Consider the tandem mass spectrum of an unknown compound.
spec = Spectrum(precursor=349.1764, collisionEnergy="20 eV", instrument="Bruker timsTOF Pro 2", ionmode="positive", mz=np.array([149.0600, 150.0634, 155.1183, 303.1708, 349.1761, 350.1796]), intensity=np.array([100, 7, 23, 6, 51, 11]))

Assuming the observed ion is [M+H]+, M is 349.1764 - 1.0073 = 348.1691 Da.
A 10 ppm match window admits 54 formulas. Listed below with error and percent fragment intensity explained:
C11H24N8O3S -0.2 ppm, 88%
C18H24N2O5 +1.7 ppm, 88%
C16H26F2N2O2S +2.3 ppm, 88%
C12H25N6O4P +4.7 ppm, 88%
Candidate C18H24N2O5 preferred (+1.7 ppm, RDBE 8); candidates such as C11H24N8O3S achieve the same coverage only with more heteroatom kinds.
Major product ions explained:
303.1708 C17H23N2O3+, loss of formic acid (or H2O + CO) (CH2O2)
155.1183 C8H15N2O+, loss of C10H10O4
149.0600 C9H9O2+, loss of C9H16N2O3
Assign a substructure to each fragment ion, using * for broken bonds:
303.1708 *C1(N2CCN(C(=O)c3ccc(COC)cc3)CC2)CCOC1
155.1183 *N1CCN(C2(*)CCOC2)CC1
149.0600 *C(=O)c1ccc(COC)cc1
The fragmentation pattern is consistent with O1CCC(C(=O)O)(N2CCN(C(=O)c3ccc(COC)cc3)CC2)C1, formula C18H24N2O5.
